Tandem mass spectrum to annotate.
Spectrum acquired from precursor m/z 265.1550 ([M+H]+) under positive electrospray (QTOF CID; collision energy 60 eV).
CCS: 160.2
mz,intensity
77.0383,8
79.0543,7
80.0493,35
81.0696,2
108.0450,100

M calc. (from [M+H]+): 265.1550 - 1.0073 = 264.1477 Da
Candidate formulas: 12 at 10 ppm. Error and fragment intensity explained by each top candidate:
C14H20N2O3 +1.3 ppm, 100%
C7H20N8OS -1.3 ppm, 29%
C12H22F2N2S +2.1 ppm, 29%
C12H17FN6 -8.1 ppm, 100%
The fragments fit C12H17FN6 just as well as C14H20N2O3, but the true formula is C14H20N2O3 (+1.3 ppm, RDBE 6).
Interpreting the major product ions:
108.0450 C6H6NO+, loss of C8H15NO2
80.0493 C5H6N+, loss of C9H15NO3
79.0543 C6H7+, loss of C8H14N2O3
77.0383 C6H5+, loss of C8H16N2O3
Assign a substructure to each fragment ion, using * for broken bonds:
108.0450 *c1cc(C)cc(O)n1
Record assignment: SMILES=Cc1cc(O)nc(C(=O)N(C)CCC2CCCO2)c1; formula=C14H20N2O3
